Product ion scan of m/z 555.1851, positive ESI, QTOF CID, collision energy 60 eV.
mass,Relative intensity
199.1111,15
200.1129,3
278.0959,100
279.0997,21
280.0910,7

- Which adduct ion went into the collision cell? [2M+H]+
- Calc. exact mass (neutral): 277.0885
- What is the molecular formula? C13H15N3O2S
- Which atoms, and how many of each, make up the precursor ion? C26H31N6O4S2+
- Structure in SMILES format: C1CCn2c(nnc2-c2cccc(S(C)(=O)=O)c2)C1
